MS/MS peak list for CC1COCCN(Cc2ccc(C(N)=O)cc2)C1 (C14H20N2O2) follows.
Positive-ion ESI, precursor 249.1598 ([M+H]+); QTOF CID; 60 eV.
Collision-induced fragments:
77.039 <20> 79.055 <11> 80.050 <2> 89.039 <6> 90.047 <4> 106.066 <100> 107.050 <2>
Ion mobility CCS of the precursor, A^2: 160.4
